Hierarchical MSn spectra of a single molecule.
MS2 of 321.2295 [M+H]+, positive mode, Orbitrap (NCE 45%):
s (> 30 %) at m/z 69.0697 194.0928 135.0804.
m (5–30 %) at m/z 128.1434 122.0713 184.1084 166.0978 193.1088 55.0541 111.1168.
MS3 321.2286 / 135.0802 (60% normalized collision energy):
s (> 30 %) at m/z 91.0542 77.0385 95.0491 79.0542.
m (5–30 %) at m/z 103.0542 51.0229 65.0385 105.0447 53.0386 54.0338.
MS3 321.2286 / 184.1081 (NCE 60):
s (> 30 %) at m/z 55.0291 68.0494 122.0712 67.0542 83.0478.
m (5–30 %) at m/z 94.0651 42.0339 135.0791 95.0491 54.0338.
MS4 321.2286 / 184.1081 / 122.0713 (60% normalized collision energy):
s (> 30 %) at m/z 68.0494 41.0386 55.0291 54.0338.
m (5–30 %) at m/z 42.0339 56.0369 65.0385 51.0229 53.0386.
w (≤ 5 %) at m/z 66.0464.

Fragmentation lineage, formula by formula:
C17H29N4O2+, minus C8H18N4O gives C9H11O+
FORMULA: C17H28N4O2
SMILES: O=C(Cc1nc(C2CCOCC2)n[nH]1)NCCCC1CCCC1
